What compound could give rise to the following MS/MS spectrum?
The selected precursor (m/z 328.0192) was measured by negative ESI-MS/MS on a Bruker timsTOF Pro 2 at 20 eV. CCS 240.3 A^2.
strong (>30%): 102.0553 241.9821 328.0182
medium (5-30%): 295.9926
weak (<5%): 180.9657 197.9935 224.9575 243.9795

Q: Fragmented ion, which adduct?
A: [M-H]-
Q: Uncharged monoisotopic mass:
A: 329.0263
Q: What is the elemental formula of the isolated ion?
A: C13H15BrNO4-
Q: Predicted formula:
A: C13H16BrNO4
Q: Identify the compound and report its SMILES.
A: COCCC(=O)NC(CC(=O)O)c1cccc(Br)c1
